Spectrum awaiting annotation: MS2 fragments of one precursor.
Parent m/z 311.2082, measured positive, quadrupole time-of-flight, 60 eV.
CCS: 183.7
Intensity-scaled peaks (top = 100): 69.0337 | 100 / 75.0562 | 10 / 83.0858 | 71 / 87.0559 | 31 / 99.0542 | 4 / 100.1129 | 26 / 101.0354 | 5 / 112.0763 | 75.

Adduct [M+H]+ -> M = 311.2082 - 1.0073 = 310.2009 Da
Got 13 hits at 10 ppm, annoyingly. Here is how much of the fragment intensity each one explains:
C15H26N4O3 +1.4 ppm, 100%
C9H27N8O2P +4.7 ppm, 100%
C13H25F3N4O +9.3 ppm, 99%
Candidate C15H26N4O3 preferred (+1.4 ppm, RDBE 5); candidates such as C9H27N8O2P achieve the same coverage only with more heteroatom kinds.
Breaking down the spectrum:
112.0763 C6H10NO+, loss of C9H17N3O2
101.0354 C3H5N2O2+, loss of C12H22N2O
100.1129 C6H14N+, loss of C9H13N3O3
87.0559 C3H7N2O+, loss of C12H20N2O2
83.0858 C6H11+, loss of C9H16N4O3
75.0562 C2H7N2O+, loss of C13H20N2O2
69.0337 C4H5O+, loss of C11H22N4O2
Interpreted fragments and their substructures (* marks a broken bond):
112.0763 *CCNC(=O)C1CC1
100.1129 *NC1CCCCC1
83.0858 *C1CCCCC1
69.0337 *C(=O)C1CC1
Top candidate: N-cyclohexyl-2-({[2-(cyclopropylformamido)ethyl]carbamoyl}amino)acetamide, C15H26N4O3, SMILES O=C(CNC(=O)NCCNC(=O)C1CC1)NC1CCCCC1
